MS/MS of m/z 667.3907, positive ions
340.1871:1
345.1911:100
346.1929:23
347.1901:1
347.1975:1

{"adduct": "[2M+Na]+", "formula": "C16H26N4O3", "instrument": "Bruker timsTOF Pro 2", "collision_energy": "20 eV", "ccs": "254.9"}
